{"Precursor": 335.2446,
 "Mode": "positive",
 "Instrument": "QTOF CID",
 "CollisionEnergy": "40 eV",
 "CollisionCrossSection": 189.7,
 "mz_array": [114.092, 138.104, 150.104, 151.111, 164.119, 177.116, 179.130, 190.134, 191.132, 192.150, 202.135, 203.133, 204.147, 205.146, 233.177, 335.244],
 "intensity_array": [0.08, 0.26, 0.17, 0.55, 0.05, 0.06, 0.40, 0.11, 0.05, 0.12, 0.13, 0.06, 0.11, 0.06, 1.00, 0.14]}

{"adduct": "[M+H]+", "neutral_mass": "334.2369", "precursor_ion": "C18H31N4O2+", "formula": "C18H30N4O2", "smiles": "Cc1cc(CN2CCC(OC3CCOCC3)CC2)nc(N(C)C)n1"}
